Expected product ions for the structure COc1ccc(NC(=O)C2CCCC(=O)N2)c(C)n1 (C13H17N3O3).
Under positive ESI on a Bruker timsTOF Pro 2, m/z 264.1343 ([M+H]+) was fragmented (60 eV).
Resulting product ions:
70.0660	10	C4H8N+
78.0342	11	C5H4N+
79.0423	7	C5H5N+
80.0500	23	C5H6N+
95.0607	73	C5H7N2+
96.0683	66	C5H8N2+
98.0605	13	C5H8NO+
105.0454	12	C6H5N2+
107.0369	8	C6H5NO+
107.0607	15	C6H7N2+
121.0402	13	C6H5N2O+
122.0482	21	C6H6N2O+
123.0556	17	C6H7N2O+
124.0636	100	C6H8N2O+
135.0564	11	C7H7N2O+
147.0557	7	C8H7N2O+
150.0426	16	C7H6N2O2+
161.0710	10	C9H9N2O+
165.0653	6	C8H9N2O2+
Ion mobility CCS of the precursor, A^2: 162.2
